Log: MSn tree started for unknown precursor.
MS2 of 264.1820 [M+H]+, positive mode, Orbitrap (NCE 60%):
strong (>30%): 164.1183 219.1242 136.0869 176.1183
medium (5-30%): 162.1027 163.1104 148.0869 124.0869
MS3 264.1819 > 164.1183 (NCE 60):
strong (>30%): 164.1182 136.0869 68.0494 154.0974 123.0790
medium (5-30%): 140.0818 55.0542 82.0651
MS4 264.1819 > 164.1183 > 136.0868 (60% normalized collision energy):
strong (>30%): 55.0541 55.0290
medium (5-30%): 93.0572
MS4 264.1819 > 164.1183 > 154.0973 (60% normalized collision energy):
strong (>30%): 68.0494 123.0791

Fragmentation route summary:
C13H22N5O+ -(C4H8N2O)-> C9H14N3+ -(C2H4)-> C7H10N3+
What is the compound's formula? C13H21N5O. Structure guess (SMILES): CCNC(=O)N1CCCC(c2nnc3n2CCC3)C1.
